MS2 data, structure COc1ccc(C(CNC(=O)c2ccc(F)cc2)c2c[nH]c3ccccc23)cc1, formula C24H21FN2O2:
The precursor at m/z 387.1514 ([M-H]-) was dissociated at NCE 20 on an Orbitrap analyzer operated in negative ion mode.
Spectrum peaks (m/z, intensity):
| m/z | rel. int. | ion |
|---|---|---|
| 43.018 | 3 | C2H3O- |
| 138.035 | 64 |  |
| 220.075 | 16 | C15H10NO- |
| 236.106 | 4 | C16H14NO- |
| 250.085 | 2 | C16H12NO2- |
| 387.149 | 100 | C24H20FN2O2- |
